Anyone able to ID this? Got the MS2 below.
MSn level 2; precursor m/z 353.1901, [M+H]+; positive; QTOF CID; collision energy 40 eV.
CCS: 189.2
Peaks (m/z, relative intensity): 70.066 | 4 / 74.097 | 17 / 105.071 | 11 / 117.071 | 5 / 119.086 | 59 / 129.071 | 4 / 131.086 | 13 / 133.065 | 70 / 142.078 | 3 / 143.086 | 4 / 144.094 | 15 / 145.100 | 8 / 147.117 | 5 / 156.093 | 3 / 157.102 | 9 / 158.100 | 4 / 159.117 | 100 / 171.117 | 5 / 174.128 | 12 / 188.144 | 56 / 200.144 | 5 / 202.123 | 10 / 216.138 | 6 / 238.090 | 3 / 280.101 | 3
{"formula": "C18H28N2O3S", "smiles": "CCN(CC)S(=O)(=O)CC(=O)N1CCC(c2ccc(C)cc2C)C1"}
